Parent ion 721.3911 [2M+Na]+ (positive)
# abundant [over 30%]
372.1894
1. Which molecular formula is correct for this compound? C18H27N3O4
2. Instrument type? Bruker timsTOF Pro 2
3. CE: 20 eV
4. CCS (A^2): 271.0
